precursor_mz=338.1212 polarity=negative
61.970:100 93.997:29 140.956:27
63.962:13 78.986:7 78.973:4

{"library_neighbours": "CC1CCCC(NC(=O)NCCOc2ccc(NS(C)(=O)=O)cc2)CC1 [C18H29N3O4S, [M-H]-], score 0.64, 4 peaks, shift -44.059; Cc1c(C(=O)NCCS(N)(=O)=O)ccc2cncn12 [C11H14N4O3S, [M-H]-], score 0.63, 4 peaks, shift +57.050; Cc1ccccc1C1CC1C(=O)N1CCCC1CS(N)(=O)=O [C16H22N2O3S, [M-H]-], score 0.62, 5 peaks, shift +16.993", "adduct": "[M-H]-", "neutral_mass": "339.1286", "candidate_formulas": "C12H25N3O4S2 (-0.5 ppm), C12H20ClF2N5O2 (+3.3 ppm), C11H20F2N5O3P (+3.8 ppm); 27 CHNOPSFCl formulas within 5 ppm", "formula": "C12H25N3O4S2", "fragments": "140.956 CH3NO3S2-; 78.986 CH3O2S-; 63.962 O2S-; 61.970 NOS-", "groups": "sulfonamide, urea", "smiles": "N(S(C)(=O)=O)=S1(=O)CCN(C(=O)NCC(C)(C)CC)CC1", "instrument": "Orbitrap ID-X", "collision_energy": "NCE 60"}
